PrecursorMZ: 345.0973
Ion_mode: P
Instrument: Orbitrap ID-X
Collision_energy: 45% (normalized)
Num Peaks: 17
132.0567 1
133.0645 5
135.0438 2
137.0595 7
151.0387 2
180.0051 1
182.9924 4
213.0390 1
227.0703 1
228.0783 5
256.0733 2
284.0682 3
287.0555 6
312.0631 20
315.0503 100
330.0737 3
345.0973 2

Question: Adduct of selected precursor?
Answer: [M+H]+
Question: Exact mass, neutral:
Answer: 344.0896
Question: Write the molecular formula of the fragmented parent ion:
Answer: C18H17O7+
Question: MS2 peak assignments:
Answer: 330.0737 C17H14O7+, 315.0503 C16H11O7+, 312.0631 C17H12O6+, 287.0555 C15H11O6+, 284.0682 C16H12O5+
Question: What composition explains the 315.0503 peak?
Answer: C16H11O7+
Question: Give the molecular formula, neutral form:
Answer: C18H16O7
Question: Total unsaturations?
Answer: 11
Question: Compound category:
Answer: Phenylpropanoids and polyketides > Flavonoids > O-methylated flavonoids
Question: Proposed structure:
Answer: COc1ccc(-c2cc(=O)c3c(O)c(OC)c(O)c(OC)c3o2)cc1
Question: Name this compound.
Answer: Nevadensin
